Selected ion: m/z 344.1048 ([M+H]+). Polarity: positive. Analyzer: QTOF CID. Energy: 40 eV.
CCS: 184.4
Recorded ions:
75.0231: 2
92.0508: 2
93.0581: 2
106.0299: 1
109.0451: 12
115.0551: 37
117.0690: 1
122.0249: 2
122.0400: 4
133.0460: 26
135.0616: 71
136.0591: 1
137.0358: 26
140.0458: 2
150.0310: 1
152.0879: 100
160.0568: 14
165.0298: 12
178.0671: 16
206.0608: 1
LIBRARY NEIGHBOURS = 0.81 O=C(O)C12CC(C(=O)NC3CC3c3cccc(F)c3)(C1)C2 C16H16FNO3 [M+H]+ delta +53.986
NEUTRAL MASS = 343.0968
CANDIDATE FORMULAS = C19H18ClNO3 (0.0 ppm), C17H14FN3O4 (+2.0 ppm), C14H19Cl2N5O (+2.5 ppm), C17H17N3O3S (-4.5 ppm), C9H19ClFN7O2S (-5.3 ppm); 81 CHNOPSFCl formulas within 10 ppm
FORMULA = C17H14FN3O4
GROUPS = amide, nitro, benzene ring, aryl fluoride
SMILES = O=C(Nc1cccc([N+](=O)[O-])c1)C(=O)NC1(c2cccc(F)c2)CC1
